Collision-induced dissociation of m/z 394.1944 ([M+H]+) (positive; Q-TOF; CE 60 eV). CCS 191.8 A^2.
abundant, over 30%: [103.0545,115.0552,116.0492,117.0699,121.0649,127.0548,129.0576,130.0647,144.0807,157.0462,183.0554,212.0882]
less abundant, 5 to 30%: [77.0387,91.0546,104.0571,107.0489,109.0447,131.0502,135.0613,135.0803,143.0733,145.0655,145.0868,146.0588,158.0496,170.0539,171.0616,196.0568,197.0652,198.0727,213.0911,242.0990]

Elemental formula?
C20H25F2N3O3
Identify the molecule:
4-[(5-cyclohexyl-1,2,4-oxadiazol-3-yl)methyl]-2-[3-(difluoromethoxy)phenyl]morpholine
Best-matching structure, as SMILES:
FC(F)Oc1cccc(C2CN(Cc3noc(C4CCCCC4)n3)CCO2)c1
